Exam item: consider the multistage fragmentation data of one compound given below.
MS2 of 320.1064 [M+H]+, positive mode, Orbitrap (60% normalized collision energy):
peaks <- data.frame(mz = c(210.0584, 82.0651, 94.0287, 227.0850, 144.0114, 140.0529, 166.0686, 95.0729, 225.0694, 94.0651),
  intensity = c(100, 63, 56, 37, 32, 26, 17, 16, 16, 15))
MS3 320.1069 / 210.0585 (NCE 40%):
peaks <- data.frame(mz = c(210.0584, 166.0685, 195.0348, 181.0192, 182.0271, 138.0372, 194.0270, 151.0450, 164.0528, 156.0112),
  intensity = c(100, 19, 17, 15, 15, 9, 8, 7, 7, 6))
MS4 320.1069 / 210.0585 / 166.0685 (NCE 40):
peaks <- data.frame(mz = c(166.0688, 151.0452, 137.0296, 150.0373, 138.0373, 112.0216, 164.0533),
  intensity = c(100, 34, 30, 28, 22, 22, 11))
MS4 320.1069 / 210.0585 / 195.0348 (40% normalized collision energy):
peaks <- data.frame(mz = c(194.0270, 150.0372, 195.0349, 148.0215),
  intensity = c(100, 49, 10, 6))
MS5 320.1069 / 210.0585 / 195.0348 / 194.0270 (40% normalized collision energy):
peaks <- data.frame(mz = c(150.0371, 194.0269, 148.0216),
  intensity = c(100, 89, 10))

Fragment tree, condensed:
C15H18N3O3S+, minus C5H6N2O gives C10H12NO2S+, minus CO2 gives C9H12NS+
C15H18N3O3S+, minus C5H6N2O gives C10H12NO2S+, minus CH3 gives C9H9NO2S+, minus H gives C9H8NO2S+
- Formula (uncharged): C15H17N3O3S
- Inferred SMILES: Cc1nc(C2CCN(C(=O)c3ccc[nH]3)CC2)sc1C(=O)O
